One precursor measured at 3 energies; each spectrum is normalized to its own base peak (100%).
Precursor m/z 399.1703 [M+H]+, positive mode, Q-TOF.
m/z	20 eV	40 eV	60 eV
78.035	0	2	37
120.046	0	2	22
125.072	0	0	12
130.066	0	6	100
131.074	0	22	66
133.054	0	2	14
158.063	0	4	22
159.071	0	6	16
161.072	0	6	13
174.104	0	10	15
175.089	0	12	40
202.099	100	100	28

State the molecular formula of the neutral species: C20H23ClN6O
Assigned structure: c1nccc(N2CCN(Cc3c(C)nn(C)c3Oc3cccnc3)CC2)c1Cl
